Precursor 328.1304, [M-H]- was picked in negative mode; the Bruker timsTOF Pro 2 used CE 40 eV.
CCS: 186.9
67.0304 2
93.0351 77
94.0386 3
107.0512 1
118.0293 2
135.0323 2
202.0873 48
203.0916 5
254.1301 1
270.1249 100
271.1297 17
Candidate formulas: C17H19N3O4 (+0.4 ppm), C18H20FN3S (+4.5 ppm), C14H26ClF2NOS (-4.5 ppm), C13H23N5OS2 (+9.9 ppm); 49 CHNOPSFCl formulas within 10 ppm
Neutral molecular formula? C17H19N3O4
Assigned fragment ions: 270.1249 C15H16N3O2-, 202.0873 C12H12NO2-, 93.0351 C6H5O-
Putative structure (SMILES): c1cc(OCC(=O)O)ccc1C(=O)NC1CCCC1n1cccn1
